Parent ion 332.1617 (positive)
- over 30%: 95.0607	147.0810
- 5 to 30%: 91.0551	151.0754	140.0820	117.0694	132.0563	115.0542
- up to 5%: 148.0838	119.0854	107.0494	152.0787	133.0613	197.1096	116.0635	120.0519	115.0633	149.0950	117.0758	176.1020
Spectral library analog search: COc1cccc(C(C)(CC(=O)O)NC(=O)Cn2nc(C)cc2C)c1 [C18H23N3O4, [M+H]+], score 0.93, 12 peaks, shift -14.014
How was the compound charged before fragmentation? [M+H]+
neutral_monoisotopic_mass: 331.1532
Formula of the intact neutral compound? C17H21N3O4
Ion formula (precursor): C17H22N3O4+
Give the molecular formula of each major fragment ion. 151.0754 C9H11O2+, 147.0810 C10H11O+, 140.0820 C6H10N3O+, 95.0607 C5H7N2+, 91.0551 C7H7+
m/z 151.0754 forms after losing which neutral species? C8H11N3O2
Enter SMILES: COc1cccc(C(C)(CC(=O)O)NC(=O)C(C)n2cccn2)c1
Instrument: Bruker timsTOF Pro 2
Which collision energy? 40 eV
CCS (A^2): 178.9
